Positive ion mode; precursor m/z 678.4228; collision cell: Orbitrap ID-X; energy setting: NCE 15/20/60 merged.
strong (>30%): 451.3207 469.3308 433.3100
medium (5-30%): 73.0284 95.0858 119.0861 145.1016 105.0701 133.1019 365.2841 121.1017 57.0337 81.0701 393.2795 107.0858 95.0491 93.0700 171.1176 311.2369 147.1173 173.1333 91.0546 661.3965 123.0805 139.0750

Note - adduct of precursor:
[M+NH4]+
Empirical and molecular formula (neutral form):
C37H56O10
Identify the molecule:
26-Deoxyactein
Top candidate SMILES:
CC(=O)OC1CC23CC24CCC(OC2OCC(O)C(O)C2O)C(C)(C)C4CCC3C2(C)CC3OC4(CC(C)C3C12C)OCC1(C)OC14
